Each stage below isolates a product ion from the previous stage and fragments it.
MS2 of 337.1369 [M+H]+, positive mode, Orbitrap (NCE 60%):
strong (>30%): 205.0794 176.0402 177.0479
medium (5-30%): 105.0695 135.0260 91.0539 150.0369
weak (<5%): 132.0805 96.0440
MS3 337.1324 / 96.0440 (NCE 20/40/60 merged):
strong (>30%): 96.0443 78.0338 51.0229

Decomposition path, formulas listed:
C20H21N2OS+, minus C15H15NS gives C5H6NO+
FORMULA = C20H20N2OS
SMILES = CCN(C(=O)CCc1ccccc1)c1nc(-c2ccccc2)cs1
